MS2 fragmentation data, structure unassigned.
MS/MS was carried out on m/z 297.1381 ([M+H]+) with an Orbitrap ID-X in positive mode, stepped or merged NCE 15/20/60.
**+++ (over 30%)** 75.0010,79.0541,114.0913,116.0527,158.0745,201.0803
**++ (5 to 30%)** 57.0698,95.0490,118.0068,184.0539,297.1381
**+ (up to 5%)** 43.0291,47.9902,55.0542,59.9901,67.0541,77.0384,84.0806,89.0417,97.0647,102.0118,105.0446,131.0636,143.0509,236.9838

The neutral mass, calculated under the [M+H]+ assumption, is 297.1381 - 1.0073 = 296.1308 Da.
13 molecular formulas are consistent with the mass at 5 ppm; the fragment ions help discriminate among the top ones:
C13H20N4O2S +0.4 ppm, 100%
C8H21ClN8S +3.3 ppm, 82%
C10H21FN4O3S -3.4 ppm, 93%
Top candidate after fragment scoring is C13H20N4O2S at +0.4 ppm with RDBE 6.
So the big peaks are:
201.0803 C7H13N4OS+, loss of C6H8O
184.0539 C7H10N3OS+, loss of C6H11NO
158.0745 C6H12N3S+, loss of C7H9NO2
114.0913 C6H12NO+, loss of C7H9N3OS
79.0541 C6H7+, loss of C7H14N4O2S
Bond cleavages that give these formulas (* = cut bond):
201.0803 *NC(=O)Nc1nc(C(C)(C)C)ns1
184.0539 *C(=O)Nc1nc(C(C)(C)C)ns1
158.0745 *Nc1nc(C(C)(C)C)ns1
114.0913 *NC1C=CC(CO)C1
Taken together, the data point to C1=CC(NC(=O)Nc2nc(C(C)(C)C)ns2)CC1CO (C13H20N4O2S).
